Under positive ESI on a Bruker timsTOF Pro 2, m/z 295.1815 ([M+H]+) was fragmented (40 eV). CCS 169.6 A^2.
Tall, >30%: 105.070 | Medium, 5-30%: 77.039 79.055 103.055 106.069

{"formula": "C19H22N2O", "fragments": "105.070 C8H9+; 103.055 C8H7+; 79.055 C6H7+; 77.039 C6H5+", "diagnostic_ions": "77.039 = phenyl", "rdbe": "10", "groups": "amide; benzene ring", "smiles": "Cc1ccccc1CN(C(=O)c1[nH]ccc1C1CC1)C1CC1"}
